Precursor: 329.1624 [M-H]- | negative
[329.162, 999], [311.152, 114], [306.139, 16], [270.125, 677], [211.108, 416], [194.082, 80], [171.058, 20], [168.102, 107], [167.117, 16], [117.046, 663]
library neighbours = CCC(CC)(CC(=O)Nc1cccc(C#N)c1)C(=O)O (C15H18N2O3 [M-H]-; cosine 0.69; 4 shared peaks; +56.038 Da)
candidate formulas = C10H28ClN6O2P (-0.9 ppm), C17H22N4O3 (+1.5 ppm), C15H27N2O4P (-3.5 ppm), C17H25ClF2N2 (+6.8 ppm), C14H26N4O3S (-8.7 ppm); 39 CHNOPSFCl formulas within 10 ppm
formula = C17H22N4O3
precursor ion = C17H21N4O3-
fragments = 311.152 C17H19N4O2-; 270.125 C15H16N3O2-; 211.108 C10H15N2O3-; 194.082 C10H12NO3-; 168.102 C9H14NO2-; 117.046 C7H5N2-
neutral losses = H2O (water) to 311.152
smiles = CC(C(=O)Nc1ccccc1C#N)N1CCCC(O)(CC(N)=O)C1
instrument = Bruker timsTOF Pro 2
collision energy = 20 eV
ccs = 177.6
